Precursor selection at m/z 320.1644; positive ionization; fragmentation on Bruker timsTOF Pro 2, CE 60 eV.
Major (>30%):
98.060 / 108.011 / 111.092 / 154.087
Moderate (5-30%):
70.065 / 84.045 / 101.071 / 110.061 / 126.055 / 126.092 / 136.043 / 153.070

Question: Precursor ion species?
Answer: [M+H]+
Question: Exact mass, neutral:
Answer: 319.1566
Question: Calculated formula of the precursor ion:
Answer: C13H26N3O4S+
Question: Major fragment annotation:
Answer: 154.087 C8H12NO2+, 126.055 C6H8NO2+, 111.092 C6H11N2+, 108.011 C2H6NO2S+, 98.060 C5H8NO+
Question: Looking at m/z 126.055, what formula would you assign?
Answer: C6H8NO2+
Question: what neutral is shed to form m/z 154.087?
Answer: C5H14N2O2S
Question: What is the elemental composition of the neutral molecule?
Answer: C13H25N3O4S
Question: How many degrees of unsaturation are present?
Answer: 3
Question: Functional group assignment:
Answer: amide; lactam; sulfonamide
Question: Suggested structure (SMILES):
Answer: CC(C)N(CCCNC(=O)C1CCC(=O)NC1)S(C)(=O)=O
